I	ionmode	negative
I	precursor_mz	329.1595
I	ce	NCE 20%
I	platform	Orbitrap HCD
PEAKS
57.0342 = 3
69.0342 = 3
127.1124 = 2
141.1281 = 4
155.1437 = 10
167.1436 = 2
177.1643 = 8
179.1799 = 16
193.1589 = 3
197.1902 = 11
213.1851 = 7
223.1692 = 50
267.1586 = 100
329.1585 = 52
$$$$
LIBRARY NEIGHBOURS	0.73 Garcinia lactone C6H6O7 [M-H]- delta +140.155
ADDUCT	[M-H]-
CANDIDATE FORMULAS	C16H26O7 (-3.3 ppm), C14H25F3O5 (+4.1 ppm), C12H23ClN8O (-4.7 ppm); 24 CHNOPSFCl formulas within 5 ppm
FORMULA	C16H26O7
FRAGMENTS	267.1586 C15H23O4-; 223.1692 C14H23O2-; 197.1902 C13H25O-; 177.1643 C13H21-; 155.1437 C10H19O-
RDBE	4
SMILES	CCCCCCCCCCC1C(=O)OC(C(=O)O)C1(O)C(=O)O
